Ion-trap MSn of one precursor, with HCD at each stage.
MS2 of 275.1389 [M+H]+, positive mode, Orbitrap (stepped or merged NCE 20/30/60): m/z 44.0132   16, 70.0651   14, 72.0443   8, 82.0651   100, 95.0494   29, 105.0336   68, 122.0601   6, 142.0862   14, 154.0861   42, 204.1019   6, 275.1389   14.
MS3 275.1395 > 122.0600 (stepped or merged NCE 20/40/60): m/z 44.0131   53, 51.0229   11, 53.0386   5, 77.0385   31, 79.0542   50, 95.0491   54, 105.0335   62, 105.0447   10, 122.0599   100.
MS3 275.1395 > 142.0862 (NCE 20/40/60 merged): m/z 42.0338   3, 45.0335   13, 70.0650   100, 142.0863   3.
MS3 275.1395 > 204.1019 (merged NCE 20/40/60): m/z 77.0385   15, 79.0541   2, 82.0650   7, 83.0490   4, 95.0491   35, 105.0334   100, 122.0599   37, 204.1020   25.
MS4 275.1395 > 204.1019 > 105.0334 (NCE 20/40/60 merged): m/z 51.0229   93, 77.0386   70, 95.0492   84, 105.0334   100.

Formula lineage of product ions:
C15H19N2O3+ -(C8H11NO2)-> C7H8NO+
C15H19N2O3+ -(C8H7NO)-> C7H12NO2+
C15H19N2O3+ -(C3H5NO)-> C12H14NO2+ -(C5H9NO)-> C7H5O+
1. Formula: C15H18N2O3
2. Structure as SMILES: CC1OC2(CCN(C(=O)c3ccccc3)CC2)NC1=O
